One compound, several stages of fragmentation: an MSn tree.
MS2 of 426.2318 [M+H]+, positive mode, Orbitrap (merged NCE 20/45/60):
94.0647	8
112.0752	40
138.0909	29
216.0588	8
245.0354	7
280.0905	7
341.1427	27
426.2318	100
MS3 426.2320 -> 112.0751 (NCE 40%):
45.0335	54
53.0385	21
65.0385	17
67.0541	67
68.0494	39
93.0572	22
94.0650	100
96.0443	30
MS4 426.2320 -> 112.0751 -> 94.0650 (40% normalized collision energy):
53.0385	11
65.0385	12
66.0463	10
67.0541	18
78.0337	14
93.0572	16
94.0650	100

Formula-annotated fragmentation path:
C23H32N5OS+ -(C17H22N4S)-> C6H10NO+ -(H2O)-> C6H8N+
Which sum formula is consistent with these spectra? C23H31N5OS. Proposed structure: O=C(NCCN1CCCCC1)C1CCN(c2nccnc2Sc2ccccc2)CC1. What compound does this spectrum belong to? 1-[3-(PHENYLSULFANYL)PYRAZIN-2-YL]-N-[2-(PIPERIDIN-1-YL)ETHYL]PIPERIDINE-4-CARBOXAMIDE.
